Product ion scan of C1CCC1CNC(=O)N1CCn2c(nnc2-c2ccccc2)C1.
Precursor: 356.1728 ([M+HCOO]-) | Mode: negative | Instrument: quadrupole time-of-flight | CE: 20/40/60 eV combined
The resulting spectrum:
strong (>30%): 199.0988 310.1663 157.0643
